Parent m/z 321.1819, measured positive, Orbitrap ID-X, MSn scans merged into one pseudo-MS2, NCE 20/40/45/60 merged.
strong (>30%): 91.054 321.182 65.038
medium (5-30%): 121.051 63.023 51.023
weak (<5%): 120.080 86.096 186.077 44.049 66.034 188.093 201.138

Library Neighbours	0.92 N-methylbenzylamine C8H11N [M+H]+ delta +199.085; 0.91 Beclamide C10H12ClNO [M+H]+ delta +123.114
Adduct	[M+H]+
Candidate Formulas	C10H21F5N6 (-0.5 ppm), C18H20N6 (-1.0 ppm), C10H24N8O2S (+1.0 ppm), C20H23F3 (-1.8 ppm), C17H24N2O4 (+3.2 ppm); 12 CHNOPSFCl formulas within 5 ppm
Formula	C18H20N6
Smiles	c1ccc(CN2CC3CN(c4ncnc5[nH]ncc45)CC3C2)cc1
Name	2-benzyl-5-{1H-pyrazolo[3,4-d]pyrimidin-4-yl}-octahydropyrrolo[3,4-c]pyrrole
